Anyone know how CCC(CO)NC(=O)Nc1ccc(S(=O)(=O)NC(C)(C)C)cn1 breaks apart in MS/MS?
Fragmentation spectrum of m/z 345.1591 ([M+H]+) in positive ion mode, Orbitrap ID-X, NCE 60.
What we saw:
Peak m/z|relative abundance (%)|annotation
55.0543|5|C4H7+
78.0339|3|C5H4N+
90.0914|3|C4H12NO+
93.0448|6|C5H5N2+
94.0526|20|C5H6N2+
111.0553|4|C5H7N2O+
174.0334|100|C5H8N3O2S+
175.0174|7|
200.0126|18|C6H6N3O3S+
